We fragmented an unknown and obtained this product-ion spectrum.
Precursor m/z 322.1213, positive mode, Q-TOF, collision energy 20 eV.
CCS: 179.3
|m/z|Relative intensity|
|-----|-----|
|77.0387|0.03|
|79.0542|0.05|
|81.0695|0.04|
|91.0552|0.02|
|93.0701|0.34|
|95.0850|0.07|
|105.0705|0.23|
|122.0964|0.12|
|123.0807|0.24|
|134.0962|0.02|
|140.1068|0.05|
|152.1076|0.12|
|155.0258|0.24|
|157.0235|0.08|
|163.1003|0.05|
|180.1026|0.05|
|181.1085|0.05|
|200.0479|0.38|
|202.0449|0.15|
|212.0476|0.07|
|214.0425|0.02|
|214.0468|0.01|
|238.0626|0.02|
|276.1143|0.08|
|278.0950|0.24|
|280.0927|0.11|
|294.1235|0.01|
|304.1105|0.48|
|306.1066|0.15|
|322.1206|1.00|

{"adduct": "[M+H-H2O]+", "formula": "C17H22ClNO4", "groups": "amide; alcohol; benzene ring; aryl chloride", "smiles": "Cc1cc(Cl)ccc1OCC(=O)NCC1CC2CC1C(O)C2O", "name": "rac-2-(4-chloro-2-methylphenoxy)-N-{[(1R,2S,4R,5S,6R)-5,6-dihydroxybicyclo[2.2.1]heptan-2-yl]methyl}acetamide"}
